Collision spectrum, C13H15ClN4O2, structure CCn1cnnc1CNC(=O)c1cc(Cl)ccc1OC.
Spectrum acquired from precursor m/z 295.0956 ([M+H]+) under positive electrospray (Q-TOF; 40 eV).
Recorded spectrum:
s [>30%]: 169.0058 [C8H6ClO2+] | m [5-30%]: 77.0387 [C6H5+] 110.0722 [C5H8N3+] 111.0003 [C6H4Cl+] 125.9875 153.9828 | w [<5%]: 113.0162 [C6H6Cl+]
CCS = 169.7
